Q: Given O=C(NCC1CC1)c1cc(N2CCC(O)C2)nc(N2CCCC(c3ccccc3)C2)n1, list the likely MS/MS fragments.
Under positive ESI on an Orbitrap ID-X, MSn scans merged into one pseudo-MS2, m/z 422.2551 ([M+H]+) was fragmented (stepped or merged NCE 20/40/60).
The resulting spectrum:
* Masse 70.0650 Int. 100 <C4H8N+>
* Masse 422.2557 Int. 91 <C24H32N5O2+>
* Masse 187.1232 Int. 86
* Masse 137.0709 Int. 75
* Masse 55.0541 Int. 35 <C4H7+>
* Masse 160.1121 Int. 29 <C11H14N+>
* Masse 68.0494 Int. 17 <C4H6N+>
* Masse 68.0130 Int. 17 <C3H2NO+>
* Masse 43.0179 Int. 16 <C2H3O+>
* Masse 238.1343 Int. 15 <C15H16N3+>
* Masse 70.0286 Int. 12 <C3H4NO+>
* Masse 117.0698 Int. 12 <C9H9+>
